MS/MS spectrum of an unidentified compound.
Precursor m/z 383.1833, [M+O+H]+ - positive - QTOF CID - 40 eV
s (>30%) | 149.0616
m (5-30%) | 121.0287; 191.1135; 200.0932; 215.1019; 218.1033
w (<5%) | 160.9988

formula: C19H22N6O2
smiles: CCOc1cccc(C(=O)N2Cc3c[nH]nc3C(c3nnc(CC)[nH]3)C2)c1
